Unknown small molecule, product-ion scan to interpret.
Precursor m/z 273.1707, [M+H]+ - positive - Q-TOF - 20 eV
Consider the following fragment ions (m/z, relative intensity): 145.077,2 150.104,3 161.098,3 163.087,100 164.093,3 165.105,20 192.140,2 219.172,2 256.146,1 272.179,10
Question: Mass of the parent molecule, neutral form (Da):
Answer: 272.1637
Question: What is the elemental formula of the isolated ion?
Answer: C15H21N4O+
Question: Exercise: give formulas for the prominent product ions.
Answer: 165.105 C9H13N2O+; 163.087 C9H11N2O+
Question: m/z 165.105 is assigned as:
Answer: C9H13N2O+
Question: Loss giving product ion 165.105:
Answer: C6H8N2
Question: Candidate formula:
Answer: C15H20N4O
Question: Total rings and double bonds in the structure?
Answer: 8
Question: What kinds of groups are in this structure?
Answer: amide; pyridine; pyrazole
Question: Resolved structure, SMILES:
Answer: C(Cn1nc(C)c(C)c1C)C(=O)Nc1cc(C)ccn1
